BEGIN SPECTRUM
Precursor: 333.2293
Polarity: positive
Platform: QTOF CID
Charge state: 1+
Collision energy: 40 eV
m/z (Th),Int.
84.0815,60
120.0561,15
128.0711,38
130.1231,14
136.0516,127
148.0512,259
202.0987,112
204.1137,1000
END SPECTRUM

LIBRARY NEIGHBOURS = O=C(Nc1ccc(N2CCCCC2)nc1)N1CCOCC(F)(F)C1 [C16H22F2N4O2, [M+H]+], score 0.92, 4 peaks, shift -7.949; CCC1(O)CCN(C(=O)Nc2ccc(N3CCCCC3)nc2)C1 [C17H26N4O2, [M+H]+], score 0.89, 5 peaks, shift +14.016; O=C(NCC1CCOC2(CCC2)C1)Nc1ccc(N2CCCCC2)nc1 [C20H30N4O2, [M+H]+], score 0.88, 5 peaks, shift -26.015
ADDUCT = [M+H]+
CANDIDATE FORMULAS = C18H28N4O2 (+2.4 ppm), C11H25FN10O (+7.0 ppm), C15H29F5N2 (-9.2 ppm); 15 CHNOPSFCl formulas within 10 ppm
FORMULA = C18H28N4O2
DIAGNOSTIC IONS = 84.0815 = tetrahydropyridinium (piperidine type)
SMILES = CCOC1CCCN(C(=O)Nc2cccnc2N2CCCCC2)C1
